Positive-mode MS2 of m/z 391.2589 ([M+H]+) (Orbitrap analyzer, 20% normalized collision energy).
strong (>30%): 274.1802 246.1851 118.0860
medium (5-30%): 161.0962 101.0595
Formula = C22H34N2O4
Smiles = COC(=O)CCCNC(=O)C(CC(C)C)NC(=O)c1ccc(C(C)(C)C)cc1
